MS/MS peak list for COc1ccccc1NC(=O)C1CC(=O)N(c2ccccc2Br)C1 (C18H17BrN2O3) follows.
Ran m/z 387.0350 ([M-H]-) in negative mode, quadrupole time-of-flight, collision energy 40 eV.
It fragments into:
MZ,RA
204.0662,100
189.0419,6
176.0721,94
161.0484,94
158.0623,3
144.0448,45
134.0256,6
118.0296,6
96.0071,5
78.9182,17
77.0396,4
CCS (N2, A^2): 183.4
